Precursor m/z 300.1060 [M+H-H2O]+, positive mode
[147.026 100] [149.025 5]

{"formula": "C17H19NO3S", "rdbe": "9", "smiles": "s1cc(CN(C)C(=O)C2CCC(C(=O)O)C2)c2ccccc12", "instrument": "Bruker timsTOF Pro 2", "collision_energy": "40 eV", "ccs": "167.0"}
